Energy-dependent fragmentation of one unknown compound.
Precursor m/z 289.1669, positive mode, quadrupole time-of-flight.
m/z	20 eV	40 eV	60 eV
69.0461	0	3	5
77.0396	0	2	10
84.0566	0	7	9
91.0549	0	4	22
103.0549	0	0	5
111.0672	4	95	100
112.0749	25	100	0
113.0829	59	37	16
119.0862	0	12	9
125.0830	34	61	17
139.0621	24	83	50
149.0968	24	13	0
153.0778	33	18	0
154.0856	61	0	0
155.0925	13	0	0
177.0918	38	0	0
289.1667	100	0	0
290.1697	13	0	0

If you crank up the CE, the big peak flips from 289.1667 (C15H21N4O2+) to 111.0672 (C4H7N4+).
adduct: [M+H]+
formula: C15H20N4O2
smiles: c1(OCC(=O)Nc2nc(C)nn2C)c(C)cc(C)cc1C
